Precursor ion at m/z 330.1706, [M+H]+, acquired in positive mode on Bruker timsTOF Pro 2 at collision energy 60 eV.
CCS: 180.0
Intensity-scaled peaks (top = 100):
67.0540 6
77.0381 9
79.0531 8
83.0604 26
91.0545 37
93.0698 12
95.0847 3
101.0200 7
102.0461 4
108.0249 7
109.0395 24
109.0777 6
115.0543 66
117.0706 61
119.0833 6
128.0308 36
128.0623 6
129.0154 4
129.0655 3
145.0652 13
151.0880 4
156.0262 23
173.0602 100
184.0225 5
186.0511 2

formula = C19H23NO4
groups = amide, benzene ring, furan
smiles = Cc1c(C(=O)NC2CCOC23CCOCC3)oc2c(C)cccc12
